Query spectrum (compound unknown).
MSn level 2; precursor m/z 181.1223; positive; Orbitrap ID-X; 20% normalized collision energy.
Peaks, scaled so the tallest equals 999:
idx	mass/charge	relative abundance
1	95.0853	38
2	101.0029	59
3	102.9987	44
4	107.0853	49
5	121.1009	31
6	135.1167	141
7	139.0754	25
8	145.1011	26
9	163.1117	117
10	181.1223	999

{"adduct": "[M+H]+", "neutral_mass": "180.1150", "precursor_ion": "C11H17O2+", "fragments": "163.1117 C11H15O+, 135.1167 C10H15+, 121.1009 C9H13+, 107.0853 C8H11+, 95.0853 C7H11+", "neutral_losses": "H2O (water) to 163.1117, CH2O2 (formic acid (or H2O + CO)) to 135.1167", "formula": "C11H16O2", "rdbe": "4", "class": "Organoheterocyclic compounds > Benzofurans", "np_class": "Terpenoids; Apocarotenoids; Apocarotenoids (β-)", "groups": "lactone", "name": "Dihydroactinidiolide", "smiles": "C1CCC(C)(C)C2=CC(=O)OC12C", "reported_from": "Nicotiana tabacum, Vitis vinifera, Centipeda minima, Actinidia polygama and others"}
